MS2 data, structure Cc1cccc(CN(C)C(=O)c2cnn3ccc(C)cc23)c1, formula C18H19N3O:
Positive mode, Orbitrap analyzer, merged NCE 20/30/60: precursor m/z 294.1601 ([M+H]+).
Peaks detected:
[79.0541, 8] C6H7+
[95.0491, 7]
[103.0542, 5] C8H7+
[104.0494, 6]
[105.0698, 52] C8H9+
[131.0604, 5] C8H7N2+
[149.0710, 2]
[159.0553, 100] C9H7N2O+
[237.1389, 6]
[294.1602, 14] C18H20N3O+
